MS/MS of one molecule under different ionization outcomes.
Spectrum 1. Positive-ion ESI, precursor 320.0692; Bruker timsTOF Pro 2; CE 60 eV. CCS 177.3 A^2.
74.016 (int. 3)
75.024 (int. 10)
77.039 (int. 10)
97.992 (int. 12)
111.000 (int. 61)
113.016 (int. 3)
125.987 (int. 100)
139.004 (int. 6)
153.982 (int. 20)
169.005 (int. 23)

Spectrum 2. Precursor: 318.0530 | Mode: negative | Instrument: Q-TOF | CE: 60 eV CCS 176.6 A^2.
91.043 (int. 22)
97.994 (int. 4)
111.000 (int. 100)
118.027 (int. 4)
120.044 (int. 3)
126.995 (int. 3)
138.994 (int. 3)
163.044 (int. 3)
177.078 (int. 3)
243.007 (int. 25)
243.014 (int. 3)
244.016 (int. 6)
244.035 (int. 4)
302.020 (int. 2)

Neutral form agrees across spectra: 319.0619 from 320.0692 as [M+H]+; 319.0603 from 318.0530 as [M-H]-.
Q: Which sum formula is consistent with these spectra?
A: C16H14ClNO4
Q: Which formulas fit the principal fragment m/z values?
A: from the [M-H]- precursor, 244.016 C13H7ClNO2-, 126.995 C6H4ClO-, 111.000 C6H4Cl-, 97.994 C5H3Cl-, 91.043 C6H5N-
Q: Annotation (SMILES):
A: COC(=O)c1ccc(NC(=O)c2cc(Cl)ccc2OC)cc1
Q: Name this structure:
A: methyl 4-(5-chloro-2-methoxybenzamido)benzoate
